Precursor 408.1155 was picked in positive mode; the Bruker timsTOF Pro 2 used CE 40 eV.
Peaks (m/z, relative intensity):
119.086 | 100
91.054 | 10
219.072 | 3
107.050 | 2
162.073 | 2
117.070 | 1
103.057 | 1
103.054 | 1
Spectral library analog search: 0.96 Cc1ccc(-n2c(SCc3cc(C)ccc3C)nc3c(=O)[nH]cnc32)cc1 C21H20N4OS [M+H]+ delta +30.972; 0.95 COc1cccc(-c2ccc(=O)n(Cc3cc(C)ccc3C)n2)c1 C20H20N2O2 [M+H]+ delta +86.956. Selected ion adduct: [M+Na]+. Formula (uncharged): C20H20FN3O2S. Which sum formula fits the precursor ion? C20H20FN3NaO2S+. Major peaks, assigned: 119.086 C9H11+; 91.054 C7H7+. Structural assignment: Cc1ccc(C)c(CS(=O)(=O)c2nnc(-c3ccccc3F)n2C2CC2)c1.
